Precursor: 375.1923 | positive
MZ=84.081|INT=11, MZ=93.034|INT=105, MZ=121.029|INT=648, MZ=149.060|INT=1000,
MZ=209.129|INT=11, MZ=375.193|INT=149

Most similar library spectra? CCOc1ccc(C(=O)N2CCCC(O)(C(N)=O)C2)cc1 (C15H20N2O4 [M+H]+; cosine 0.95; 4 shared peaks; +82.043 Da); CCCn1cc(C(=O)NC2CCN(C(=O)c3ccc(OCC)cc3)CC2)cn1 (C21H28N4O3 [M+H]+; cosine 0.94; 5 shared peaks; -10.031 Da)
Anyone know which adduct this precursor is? [M+H]+
Candidate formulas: C20H26N2O5 (+2.3 ppm), C18H28F2N2O2S (+2.9 ppm), C21H27FN2OS (+5.9 ppm), C13H31FN4O3S2 (+7.6 ppm); 73 CHNOPSFCl formulas within 10 ppm
Anyone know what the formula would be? C20H26N2O5
Give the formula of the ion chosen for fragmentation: C20H27N2O5+
What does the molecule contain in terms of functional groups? carboxylic acid, amide, benzene ring, piperidine
What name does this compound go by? 1-{[1-(4-ethoxybenzoyl)piperidin-4-yl]carbamoyl}cyclobutane-1-carboxylic acid
Predicted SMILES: CCOc1ccc(C(=O)N2CCC(NC(=O)C3(C(=O)O)CCC3)CC2)cc1
MS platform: Bruker timsTOF Pro 2
Which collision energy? 20/40/60 eV combined
Collision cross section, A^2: 197.7
